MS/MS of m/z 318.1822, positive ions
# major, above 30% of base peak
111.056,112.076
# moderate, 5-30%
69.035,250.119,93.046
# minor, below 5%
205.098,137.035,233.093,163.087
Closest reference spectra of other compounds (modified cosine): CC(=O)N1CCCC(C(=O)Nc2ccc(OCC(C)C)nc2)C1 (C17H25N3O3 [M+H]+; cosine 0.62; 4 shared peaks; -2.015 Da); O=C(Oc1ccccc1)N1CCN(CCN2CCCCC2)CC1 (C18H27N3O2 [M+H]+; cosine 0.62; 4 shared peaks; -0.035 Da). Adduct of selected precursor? [M+H]+. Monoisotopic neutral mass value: 317.1739. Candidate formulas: C14H24FN3O4 (-0.5 ppm), C17H23N3O3 (+3.1 ppm), C17H23F4N (-5.5 ppm), C22H23NO (-9.6 ppm); 23 CHNOPSFCl formulas within 10 ppm. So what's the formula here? C17H23N3O3. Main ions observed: 250.119 C12H16N3O3+; 112.076 C6H10NO+; 111.056 C5H7N2O+; 93.046 C5H5N2+; 69.035 C4H5O+. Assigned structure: CC1CC(=O)NC(C(=O)Nc2ccc(OC3CCCC3)nc2)C1. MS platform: Bruker timsTOF Pro 2. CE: 40 eV. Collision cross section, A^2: 188.4.
